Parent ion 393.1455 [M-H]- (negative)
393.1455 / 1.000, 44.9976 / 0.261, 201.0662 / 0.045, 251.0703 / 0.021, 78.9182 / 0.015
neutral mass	394.1529
formula	C22H22N2O5
smiles	CN(C)CCN1C(=O)C(=O)C(=C(O)c2ccccc2)C1c1ccc2c(c1)OCO2
instrument	Orbitrap ID-X
collision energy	NCE 20
